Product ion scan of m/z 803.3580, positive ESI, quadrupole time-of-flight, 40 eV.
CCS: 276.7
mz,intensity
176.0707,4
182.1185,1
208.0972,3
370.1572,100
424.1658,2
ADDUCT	[2M+H]+
NEUTRAL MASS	401.1751
FORMULA	C21H24FN3O4
SMILES	CCCc1c(C(=O)Nc2ccc(F)c(N3CCCC3=O)c2)[nH]c(C)c1C(=O)OC
